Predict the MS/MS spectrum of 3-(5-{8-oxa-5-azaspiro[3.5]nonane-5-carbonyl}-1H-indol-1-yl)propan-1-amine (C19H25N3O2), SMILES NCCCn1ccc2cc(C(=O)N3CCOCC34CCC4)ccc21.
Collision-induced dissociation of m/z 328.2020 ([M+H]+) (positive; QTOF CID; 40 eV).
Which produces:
(116.050,2) (C8H6N+)|(130.065,11) (C9H8N+)|(144.044,25) (C9H6NO+)|(156.081,2) (C11H10N+)|(173.107,4) (C11H13N2+)|(201.103,100) (C12H13N2O+)|(244.144,4) (C14H18N3O+)|(285.160,3) (C17H21N2O2+)
